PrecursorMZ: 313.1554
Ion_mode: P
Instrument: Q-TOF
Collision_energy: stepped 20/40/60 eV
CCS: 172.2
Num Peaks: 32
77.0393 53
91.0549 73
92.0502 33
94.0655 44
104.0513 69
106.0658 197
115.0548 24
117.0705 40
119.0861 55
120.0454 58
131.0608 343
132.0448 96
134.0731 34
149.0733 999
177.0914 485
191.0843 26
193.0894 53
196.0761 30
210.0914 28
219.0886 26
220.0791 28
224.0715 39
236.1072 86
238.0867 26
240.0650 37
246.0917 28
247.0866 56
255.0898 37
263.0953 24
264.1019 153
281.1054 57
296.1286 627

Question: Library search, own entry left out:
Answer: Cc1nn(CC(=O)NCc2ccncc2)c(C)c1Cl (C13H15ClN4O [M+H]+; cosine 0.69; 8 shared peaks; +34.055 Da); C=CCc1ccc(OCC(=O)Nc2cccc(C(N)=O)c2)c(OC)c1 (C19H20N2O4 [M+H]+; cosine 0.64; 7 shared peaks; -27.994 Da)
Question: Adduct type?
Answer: [M+H]+
Question: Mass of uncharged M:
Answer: 312.1474
Question: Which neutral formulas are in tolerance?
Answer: C18H20N2O3 (+2.3 ppm), C9H25N6O2PS (-5.2 ppm), C11H25FN4OS2 (+8.8 ppm); 36 CHNOPSFCl formulas within 10 ppm
Question: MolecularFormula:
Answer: C18H20N2O3
Question: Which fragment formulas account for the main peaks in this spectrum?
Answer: 296.1286 C18H18NO3+; 177.0914 C11H13O2+; 149.0733 C8H9N2O+; 131.0608 C8H7N2+; 106.0658 C7H8N+
Question: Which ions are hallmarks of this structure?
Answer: 91.0549 = benzyl/tropylium
Question: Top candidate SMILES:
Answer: COc1cc(CNc2cccc(C(N)=O)c2)c2c(c1)CC(C)O2
